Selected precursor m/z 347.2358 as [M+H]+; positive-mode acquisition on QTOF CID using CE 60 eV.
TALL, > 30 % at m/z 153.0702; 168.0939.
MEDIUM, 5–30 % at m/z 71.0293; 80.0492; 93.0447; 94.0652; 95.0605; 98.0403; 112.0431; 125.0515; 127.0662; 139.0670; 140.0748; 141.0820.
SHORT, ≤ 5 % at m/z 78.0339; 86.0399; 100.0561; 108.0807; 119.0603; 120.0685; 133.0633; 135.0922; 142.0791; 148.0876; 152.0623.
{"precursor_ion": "C18H28FN6+", "formula": "C18H27FN6", "rdbe": "8", "smiles": "c1(N(C)CC2CCCN(C)C2c2cnn(C)c2)ncnc(CC)c1F"}
